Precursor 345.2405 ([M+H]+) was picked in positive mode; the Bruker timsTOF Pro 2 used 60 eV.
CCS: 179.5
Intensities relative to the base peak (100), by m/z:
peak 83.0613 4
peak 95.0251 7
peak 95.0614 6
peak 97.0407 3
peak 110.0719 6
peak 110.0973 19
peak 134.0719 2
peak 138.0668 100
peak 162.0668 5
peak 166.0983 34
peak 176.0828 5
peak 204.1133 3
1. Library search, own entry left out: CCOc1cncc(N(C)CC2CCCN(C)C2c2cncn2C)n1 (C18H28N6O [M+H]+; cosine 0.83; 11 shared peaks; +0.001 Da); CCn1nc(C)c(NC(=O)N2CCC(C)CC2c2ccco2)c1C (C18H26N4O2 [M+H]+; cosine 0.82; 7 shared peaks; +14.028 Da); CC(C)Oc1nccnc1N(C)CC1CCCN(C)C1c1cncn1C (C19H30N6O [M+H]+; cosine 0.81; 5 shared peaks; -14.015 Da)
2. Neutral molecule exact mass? 344.2325
3. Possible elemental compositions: C18H28N6O (+2.2 ppm), C23H30F2 (+4.8 ppm), C15H32N6OS (-7.6 ppm); 17 CHNOPSFCl formulas within 10 ppm
4. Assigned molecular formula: C18H28N6O
5. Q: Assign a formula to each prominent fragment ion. 166.0983 C8H12N3O+; 138.0668 C6H8N3O+; 110.0973 C7H12N+
6. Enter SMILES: CCOc1cncc(N(C)CC2CCCN(C)C2c2ccnn2C)n1
